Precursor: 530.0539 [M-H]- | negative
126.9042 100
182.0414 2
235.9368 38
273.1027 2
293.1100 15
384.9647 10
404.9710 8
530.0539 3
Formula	C21H21F3IN3O2
Precursor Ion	C21H20F3IN3O2-
Class	Benzoic acids and derivatives
Groups	amide, alcohol, secondary amine, aniline nitrogen, benzene ring, piperidine, aryl fluoride
Smiles	O=C(c1ccc(F)c(F)c1Nc1ccc(I)cc1F)N1CC(O)(C2CCCCN2)C1
Name	Cobimetinib
Instrument	Orbitrap ID-X
Collision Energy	stepped or merged NCE 20/30/60
